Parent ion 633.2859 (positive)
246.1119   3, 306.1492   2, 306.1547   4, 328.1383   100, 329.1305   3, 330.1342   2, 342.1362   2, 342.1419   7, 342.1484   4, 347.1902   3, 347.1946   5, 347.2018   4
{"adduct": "[2M+Na]+", "formula": "C14H19N5O3", "precursor_ion": "C28H38N10NaO6+", "rdbe": "8", "smiles": "COC1CC(c2nc(C)no2)N(C(=O)C(C)n2cccn2)C1", "instrument": "Bruker timsTOF Pro 2", "collision_energy": "20 eV", "ccs": "238.9"}
